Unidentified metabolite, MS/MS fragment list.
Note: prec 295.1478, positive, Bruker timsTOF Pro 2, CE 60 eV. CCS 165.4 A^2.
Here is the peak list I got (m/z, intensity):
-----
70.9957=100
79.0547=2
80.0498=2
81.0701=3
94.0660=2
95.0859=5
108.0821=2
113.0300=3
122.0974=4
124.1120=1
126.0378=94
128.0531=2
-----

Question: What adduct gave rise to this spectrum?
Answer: [M+H]+
Question: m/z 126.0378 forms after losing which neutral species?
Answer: C9H15NO2
Question: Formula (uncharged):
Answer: C15H22N2O2S
Question: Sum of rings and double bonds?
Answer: 6
Question: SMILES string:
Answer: CCc1nc(CN2C(C(=O)O)CC3CCCCC32)cs1
